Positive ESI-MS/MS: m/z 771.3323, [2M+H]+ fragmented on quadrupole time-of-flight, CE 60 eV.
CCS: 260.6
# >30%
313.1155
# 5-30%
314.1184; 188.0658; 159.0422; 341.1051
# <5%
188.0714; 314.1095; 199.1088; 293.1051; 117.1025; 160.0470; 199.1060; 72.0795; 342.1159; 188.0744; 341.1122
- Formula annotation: C18H22F3N3O3
- Parent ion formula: C36H45F6N6O6+
- Annotated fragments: 313.1155 C15H16F3N2O2+
- Please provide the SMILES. CC(NC(=O)C1CC(=O)N(Cc2cccc(C(F)(F)F)c2)C1)C(=O)N(C)C
